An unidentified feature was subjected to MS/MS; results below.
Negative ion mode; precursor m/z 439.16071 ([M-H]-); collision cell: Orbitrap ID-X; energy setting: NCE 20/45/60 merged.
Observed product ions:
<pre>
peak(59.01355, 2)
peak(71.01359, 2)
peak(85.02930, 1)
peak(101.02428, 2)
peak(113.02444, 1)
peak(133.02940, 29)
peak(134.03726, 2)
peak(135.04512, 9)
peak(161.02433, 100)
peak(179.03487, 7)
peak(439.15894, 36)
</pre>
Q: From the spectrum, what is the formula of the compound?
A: C21H28O10
Q: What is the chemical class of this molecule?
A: Cinnamic acids and derivatives / Hydroxycinnamic acids and derivatives
Q: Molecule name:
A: Grandidentoside
Q: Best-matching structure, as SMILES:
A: O=C(C=Cc1ccc(O)c(O)c1)OC1C(OC2CCCCC2O)OC(CO)C(O)C1O
